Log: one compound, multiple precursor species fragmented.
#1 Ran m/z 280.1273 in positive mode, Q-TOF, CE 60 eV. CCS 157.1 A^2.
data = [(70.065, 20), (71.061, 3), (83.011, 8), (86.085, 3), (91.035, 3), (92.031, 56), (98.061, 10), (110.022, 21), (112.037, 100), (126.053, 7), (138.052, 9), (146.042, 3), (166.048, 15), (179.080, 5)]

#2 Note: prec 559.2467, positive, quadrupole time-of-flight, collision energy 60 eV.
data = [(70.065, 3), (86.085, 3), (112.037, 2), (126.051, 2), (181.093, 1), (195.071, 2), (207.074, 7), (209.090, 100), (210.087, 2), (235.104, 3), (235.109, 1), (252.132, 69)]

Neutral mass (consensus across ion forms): 279.1200 from 280.1273 as [M+H]+; 279.1197 from 559.2467 as [2M+H]+
- What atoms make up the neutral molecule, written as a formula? C11H16F3N3O2
- Can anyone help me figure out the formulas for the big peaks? from the [M+H]+ precursor, 166.048 C6H7F3NO+; 112.037 C3H5F3N+; 110.022 C3H3F3N+; 92.031 C3H4F2N+; 70.065 C4H8N+
- Name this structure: 3-methyl-4-[2-oxo-1-(2,2,2-trifluoroethyl)pyrrolidin-3-yl]piperazin-2-one
- Candidate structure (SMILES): CC1C(=O)NCCN1C1CCN(CC(F)(F)F)C1=O
